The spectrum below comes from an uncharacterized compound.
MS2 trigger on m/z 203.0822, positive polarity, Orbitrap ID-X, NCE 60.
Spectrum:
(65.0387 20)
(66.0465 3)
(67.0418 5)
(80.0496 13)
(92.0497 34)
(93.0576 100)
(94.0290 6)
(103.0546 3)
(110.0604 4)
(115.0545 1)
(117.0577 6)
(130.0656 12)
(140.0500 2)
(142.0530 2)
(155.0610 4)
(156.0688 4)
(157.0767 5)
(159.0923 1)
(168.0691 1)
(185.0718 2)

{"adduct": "[M+H]+", "formula": "C11H10N2O2", "smiles": "O=C(O)c1cccn1Cc1cccnc1"}
